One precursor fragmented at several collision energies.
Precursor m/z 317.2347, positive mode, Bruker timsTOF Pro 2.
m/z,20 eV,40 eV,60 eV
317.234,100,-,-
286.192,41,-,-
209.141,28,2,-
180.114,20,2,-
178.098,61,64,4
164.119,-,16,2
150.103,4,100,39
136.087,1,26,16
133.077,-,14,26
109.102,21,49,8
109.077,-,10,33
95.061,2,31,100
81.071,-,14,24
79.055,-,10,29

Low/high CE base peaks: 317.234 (C18H29N4O+) / 95.061 (C5H7N2+).
{"adduct": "[M+H]+", "fragments": "286.192 C17H24N3O+, 209.141 C10H17N4O+, 180.114 C9H14N3O+, 178.098 C9H12N3O+, 164.119 C9H14N3+, 150.103 C8H12N3+, 136.087 C7H10N3+, 133.077 C8H9N2+", "formula": "C18H28N4O", "smiles": "CN1C(=O)CCC(NC2CCC3(CC2)CC3)C1c1ccnn1C"}
